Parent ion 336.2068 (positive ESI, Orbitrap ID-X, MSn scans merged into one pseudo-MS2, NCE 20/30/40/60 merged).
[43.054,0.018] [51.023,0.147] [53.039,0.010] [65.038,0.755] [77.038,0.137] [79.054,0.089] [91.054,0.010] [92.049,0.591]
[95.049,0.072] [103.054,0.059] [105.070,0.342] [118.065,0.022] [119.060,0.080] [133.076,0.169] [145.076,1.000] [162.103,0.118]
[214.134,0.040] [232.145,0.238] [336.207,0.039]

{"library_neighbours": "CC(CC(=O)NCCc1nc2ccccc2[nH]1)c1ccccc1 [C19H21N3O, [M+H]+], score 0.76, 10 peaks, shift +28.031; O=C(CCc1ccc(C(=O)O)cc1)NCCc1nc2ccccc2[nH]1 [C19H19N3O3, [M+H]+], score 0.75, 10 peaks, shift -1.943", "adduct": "[M+H]+", "formula": "C21H25N3O", "fragments": "232.145 C13H18N3O+; 162.103 C9H12N3+; 145.076 C9H9N2+; 133.076 C8H9N2+; 105.070 C8H9+; 79.054 C6H7+; 77.038 C6H5+; 51.023 C4H3+", "smiles": "CC(C)C(=O)NCCc1nc2ccccc2n1C(C)c1ccccc1"}
